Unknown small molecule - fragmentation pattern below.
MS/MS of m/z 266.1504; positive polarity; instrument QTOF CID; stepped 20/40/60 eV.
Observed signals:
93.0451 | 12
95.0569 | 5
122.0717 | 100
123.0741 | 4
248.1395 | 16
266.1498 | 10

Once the [M+H]+ adduct is accounted for, M = 266.1504 - 1.0073 = 265.1431 Da.
Note: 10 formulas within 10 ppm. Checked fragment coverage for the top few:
C13H19N3O3 +1.8 ppm, 93%
C11H24NO4P -4.4 ppm, 93%
C12H24ClNO3 -5.1 ppm, 93%
Tie-break: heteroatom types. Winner C13H19N3O3 (+1.8 ppm, RDBE 6); runner-up C11H24NO4P needs more element kinds.
Going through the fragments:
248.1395 C13H18N3O2+, loss of water (H2O)
122.0717 C6H8N3+, loss of C7H12O3
93.0451 C5H5N2+, loss of C8H15NO3
Putative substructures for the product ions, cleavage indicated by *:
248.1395 *C(=O)C(CNc1ncc(C)cn1)C1CCOCC1
122.0717 *CNc1ncc(C)cn1
93.0451 *c1ncc(C)cn1
Verdict: 3-[(5-methylpyrimidin-2-yl)amino]-2-(oxan-4-yl)propanoic acid, formula C13H19N3O3, SMILES Cc1cnc(NCC(C(=O)O)C2CCOCC2)nc1.
